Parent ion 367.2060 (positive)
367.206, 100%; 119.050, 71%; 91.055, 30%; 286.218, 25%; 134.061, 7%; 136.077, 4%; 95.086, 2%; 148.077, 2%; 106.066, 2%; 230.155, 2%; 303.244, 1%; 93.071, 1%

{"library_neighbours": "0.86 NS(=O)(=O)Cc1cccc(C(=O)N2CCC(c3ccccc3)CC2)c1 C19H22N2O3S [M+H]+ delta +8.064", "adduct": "[M+H]+", "candidate_formulas": "C19H28ClFN4 (+0.2 ppm), C14H25F3N6O2 (-1.1 ppm), C17H24F2N6O (+2.1 ppm), C19H30N2O3S (+2.8 ppm); 48 CHNOPSFCl formulas within 10 ppm", "formula": "C19H30N2O3S", "diagnostic_ions": "91.055 = benzyl/tropylium", "rdbe": "6", "smiles": "c1ccc(CS(N)(=O)=O)cc1C(=O)NCC1CCC(C(C)(C)C)CC1", "instrument": "Bruker timsTOF Pro 2", "collision_energy": "stepped 20/40/60 eV", "ccs": "200.6"}
